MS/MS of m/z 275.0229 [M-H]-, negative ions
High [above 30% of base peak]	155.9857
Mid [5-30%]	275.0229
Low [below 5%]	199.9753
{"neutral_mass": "276.0302", "candidate_formulas": "C13H9ClN2O3 (0.0 ppm), C14H4F4N2 (-3.2 ppm), C8H12ClF3N2OS (-3.3 ppm); 26 CHNOPSFCl formulas within 5 ppm", "formula": "C13H9ClN2O3", "fragments": "155.9857 C6H3ClNO2-", "smiles": "O=C(Nc1ccccc1)c1cc([N+](=O)[O-])ccc1Cl", "name": "2-Chloro-5-nitro-N-phenylbenzamide", "instrument": "Orbitrap ID-X", "collision_energy": "NCE 20%"}
